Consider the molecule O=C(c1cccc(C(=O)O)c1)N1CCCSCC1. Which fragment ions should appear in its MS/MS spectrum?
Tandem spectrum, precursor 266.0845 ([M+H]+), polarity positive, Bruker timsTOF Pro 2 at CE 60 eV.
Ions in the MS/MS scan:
65.039	52 (C5H5+)
73.007	2 (C6H+)
74.016	6 (C6H2+)
75.024	41 (C6H3+)
93.035	29 (C6H5O+)
103.019	19 (C7H3O+)
121.029	100 (C7H5O2+)
149.024	13 (C8H5O3+)
